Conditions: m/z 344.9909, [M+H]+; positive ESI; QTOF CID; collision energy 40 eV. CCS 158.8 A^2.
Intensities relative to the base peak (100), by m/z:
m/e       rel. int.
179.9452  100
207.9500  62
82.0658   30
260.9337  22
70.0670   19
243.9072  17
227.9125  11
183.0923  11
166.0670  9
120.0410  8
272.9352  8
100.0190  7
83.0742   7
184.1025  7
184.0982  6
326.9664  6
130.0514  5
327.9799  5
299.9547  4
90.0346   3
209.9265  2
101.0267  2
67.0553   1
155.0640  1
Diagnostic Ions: 70.0670 = pyrrolinium (proline/pyrrolidine immonium)
Formula: C12H13BrN2O3S
Groups: alcohol, nitrile, sulfonamide, benzene ring, pyrrolidine, aryl bromide
Smiles: N#Cc1c(Br)cccc1S(=O)(=O)N1CCCC1CO
Name: 2-bromo-6-{[(2S)-2-(hydroxymethyl)pyrrolidin-1-yl]sulfonyl}benzonitrile
